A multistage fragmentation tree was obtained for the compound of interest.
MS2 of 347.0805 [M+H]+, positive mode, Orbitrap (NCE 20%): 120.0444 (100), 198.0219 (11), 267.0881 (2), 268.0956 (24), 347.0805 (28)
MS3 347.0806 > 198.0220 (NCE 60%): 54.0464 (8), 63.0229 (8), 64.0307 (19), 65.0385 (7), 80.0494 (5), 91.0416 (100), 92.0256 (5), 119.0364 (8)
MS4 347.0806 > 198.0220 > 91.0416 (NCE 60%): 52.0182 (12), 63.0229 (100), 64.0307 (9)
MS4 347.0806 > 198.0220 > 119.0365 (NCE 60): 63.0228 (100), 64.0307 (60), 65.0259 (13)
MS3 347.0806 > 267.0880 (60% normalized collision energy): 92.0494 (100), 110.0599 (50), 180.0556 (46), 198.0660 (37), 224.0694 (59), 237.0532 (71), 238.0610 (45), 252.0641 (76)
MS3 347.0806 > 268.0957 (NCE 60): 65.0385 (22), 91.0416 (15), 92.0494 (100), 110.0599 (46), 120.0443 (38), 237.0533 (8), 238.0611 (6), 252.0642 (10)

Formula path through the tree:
C15H15N4O4S+ -(C7H7N3O)-> C8H8NO3S+ -(C2H3O3S)-> C6H5N+
C15H15N4O4S+ -(C7H7N3O)-> C8H8NO3S+ -(CH3O2S)-> C7H5NO+
C15H15N4O4S+ -(CH4O2S)-> C14H11N4O2+
C15H15N4O4S+ -(CH3O2S)-> C14H12N4O2+
Deduce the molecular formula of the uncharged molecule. C15H14N4O4S. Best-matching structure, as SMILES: c1c(NS(C)(=O)=O)cccc1C(=O)Nc1cnc2onc(C)c2c1.
